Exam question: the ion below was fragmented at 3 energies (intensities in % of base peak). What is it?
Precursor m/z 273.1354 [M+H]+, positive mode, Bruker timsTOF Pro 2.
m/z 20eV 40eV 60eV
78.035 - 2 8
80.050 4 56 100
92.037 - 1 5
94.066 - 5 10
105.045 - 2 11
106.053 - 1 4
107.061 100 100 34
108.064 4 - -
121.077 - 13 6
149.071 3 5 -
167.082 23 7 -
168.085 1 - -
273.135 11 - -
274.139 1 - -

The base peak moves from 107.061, C6H7N2+, at the lowest energy to 80.050, C5H6N+, at the highest.
Give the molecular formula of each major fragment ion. 167.082 C8H11N2O2+, 121.077 C7H9N2+, 107.061 C6H7N2+, 105.045 C6H5N2+, 80.050 C5H6N+. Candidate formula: C14H16N4O2. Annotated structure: Cn1cc(C2CC2C(=O)Nc2ncccc2CO)cn1.
